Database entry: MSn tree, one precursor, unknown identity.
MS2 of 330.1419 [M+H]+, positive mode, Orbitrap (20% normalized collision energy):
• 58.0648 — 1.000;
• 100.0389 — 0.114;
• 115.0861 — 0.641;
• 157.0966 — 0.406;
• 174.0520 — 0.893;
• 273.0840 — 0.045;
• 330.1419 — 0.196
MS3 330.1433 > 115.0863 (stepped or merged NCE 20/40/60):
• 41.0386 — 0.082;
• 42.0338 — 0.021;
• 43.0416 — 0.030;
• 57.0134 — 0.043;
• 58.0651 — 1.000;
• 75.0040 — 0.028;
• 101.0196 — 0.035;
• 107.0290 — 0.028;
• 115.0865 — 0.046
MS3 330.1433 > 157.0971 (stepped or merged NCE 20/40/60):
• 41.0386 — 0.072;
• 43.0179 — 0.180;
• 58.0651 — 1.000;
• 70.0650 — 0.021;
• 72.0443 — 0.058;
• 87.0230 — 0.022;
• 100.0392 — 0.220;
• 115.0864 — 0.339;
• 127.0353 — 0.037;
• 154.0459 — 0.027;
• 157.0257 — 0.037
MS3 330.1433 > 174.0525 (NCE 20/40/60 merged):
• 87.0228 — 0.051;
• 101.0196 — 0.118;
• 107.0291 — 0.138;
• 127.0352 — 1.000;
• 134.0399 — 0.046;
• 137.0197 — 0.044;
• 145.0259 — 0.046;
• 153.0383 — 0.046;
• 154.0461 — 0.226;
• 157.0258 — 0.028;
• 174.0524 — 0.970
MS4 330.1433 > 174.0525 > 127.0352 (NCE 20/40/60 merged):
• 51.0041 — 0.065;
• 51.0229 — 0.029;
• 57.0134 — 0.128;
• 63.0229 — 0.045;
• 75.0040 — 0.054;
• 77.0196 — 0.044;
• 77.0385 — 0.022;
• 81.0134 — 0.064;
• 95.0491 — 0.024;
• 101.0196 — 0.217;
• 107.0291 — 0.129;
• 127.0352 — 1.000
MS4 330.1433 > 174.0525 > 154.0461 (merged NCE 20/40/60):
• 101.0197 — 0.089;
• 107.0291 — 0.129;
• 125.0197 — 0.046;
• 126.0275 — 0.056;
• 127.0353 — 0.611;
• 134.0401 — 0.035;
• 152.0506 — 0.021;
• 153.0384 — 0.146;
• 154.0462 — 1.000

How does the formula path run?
C15H19F3N3O2+ -(C10H8F3NO)-> C5H11N2O+
C15H19F3N3O2+ -(C8H6F3N)-> C7H13N2O2+
C15H19F3N3O2+ -(C7H12N2O2)-> C8H7F3N+ -(CH2FN)-> C7H5F2+
C15H19F3N3O2+ -(C7H12N2O2)-> C8H7F3N+ -(FH)-> C8H6F2N+
What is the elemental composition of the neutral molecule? C15H18F3N3O2
Candidate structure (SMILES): NC(CC(=O)NCC(=O)NC1CC1)Cc1cc(F)c(F)cc1F
